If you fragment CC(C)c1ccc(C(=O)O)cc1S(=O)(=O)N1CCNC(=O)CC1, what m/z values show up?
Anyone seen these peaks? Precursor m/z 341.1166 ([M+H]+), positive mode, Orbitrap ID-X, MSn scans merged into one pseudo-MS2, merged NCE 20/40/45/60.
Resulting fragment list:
[341.116, 999] [C15H21N2O5S+]  [115.054, 471] [C9H7+]  [209.027, 436] [C10H9O3S+]  [91.054, 391] [C7H7+]  [153.037, 285] [C8H9OS+]  [145.065, 233] [C10H9O+]  [166.008, 191] [C8H6O2S+]  [149.006, 185]  [163.021, 144] [C9H7OS+]  [116.062, 123] [C9H8+]  [119.086, 121] [C9H11+]  [135.026, 121] [C8H7S+]  [211.043, 114] [C10H11O3S+]  [168.996, 97] [C7H5O3S+]  [55.018, 88] [C3H3O+]  [89.039, 87]
